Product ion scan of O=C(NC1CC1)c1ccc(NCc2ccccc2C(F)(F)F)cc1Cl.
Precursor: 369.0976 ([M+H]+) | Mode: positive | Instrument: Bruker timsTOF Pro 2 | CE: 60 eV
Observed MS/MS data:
m/e	int
109.045	0.32
119.030	0.03
128.991	0.02
139.036	0.04
156.986	0.04
159.042	1.00
208.056	0.08
209.064	0.12
224.026	0.03
244.033	0.05
